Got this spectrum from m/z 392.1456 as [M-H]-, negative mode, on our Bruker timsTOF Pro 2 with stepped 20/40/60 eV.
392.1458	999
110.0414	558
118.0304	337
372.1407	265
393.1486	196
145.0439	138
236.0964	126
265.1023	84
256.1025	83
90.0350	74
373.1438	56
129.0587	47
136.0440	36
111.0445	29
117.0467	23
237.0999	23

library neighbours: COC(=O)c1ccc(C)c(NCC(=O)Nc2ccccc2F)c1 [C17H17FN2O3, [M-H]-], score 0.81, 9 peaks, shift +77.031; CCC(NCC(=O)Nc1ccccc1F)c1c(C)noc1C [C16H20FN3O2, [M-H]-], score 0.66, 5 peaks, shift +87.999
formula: C19H24FN3O3S
fragments: 372.1407 C19H22N3O3S-; 118.0304 C7H4NO-; 110.0414 C6H5FN-
smiles: CCN(CC)S(=O)(=O)c1cc(NCC(=O)Nc2ccccc2F)ccc1C
